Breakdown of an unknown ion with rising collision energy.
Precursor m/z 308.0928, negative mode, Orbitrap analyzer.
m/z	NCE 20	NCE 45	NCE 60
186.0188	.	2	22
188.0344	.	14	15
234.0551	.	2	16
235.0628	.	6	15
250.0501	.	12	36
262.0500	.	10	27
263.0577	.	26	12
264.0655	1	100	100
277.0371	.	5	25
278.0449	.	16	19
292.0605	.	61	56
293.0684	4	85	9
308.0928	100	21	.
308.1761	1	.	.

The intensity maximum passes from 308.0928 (C18H14NO4-) at low energy to 264.0655 (C16H10NO3-) at high energy.
1. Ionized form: [M-H]-
2. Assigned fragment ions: 293.0684 C17H11NO4-, 292.0605 C17H10NO4-, 278.0449 C16H8NO4-, 277.0371 C16H7NO4-, 264.0655 C16H10NO3-, 263.0577 C16H9NO3-, 262.0500 C16H8NO3-, 250.0501 C15H8NO3-
3. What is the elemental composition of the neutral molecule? C18H15NO4
4. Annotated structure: COc1cc(OC)c2c(=O)c(C(=O)c3ccccc3)c[nH]c2c1
